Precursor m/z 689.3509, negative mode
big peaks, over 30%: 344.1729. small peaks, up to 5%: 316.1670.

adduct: [2M-H]-
neutral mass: 345.1801
formula: C17H23N5O3
groups: amide; methoxy; pyridine; pyrrolidine
smiles: COC1CN(C(=O)c2cc(O)nc(C(C)C)c2)CC1c1cn(C)nn1
name: 4-[(3S,4S)-3-methoxy-4-(1-methyl-1H-1,2,3-triazol-4-yl)pyrrolidine-1-carbonyl]-6-(propan-2-yl)pyridin-2-ol
instrument: Bruker timsTOF Pro 2
collision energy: 40 eV
ccs: 260.5
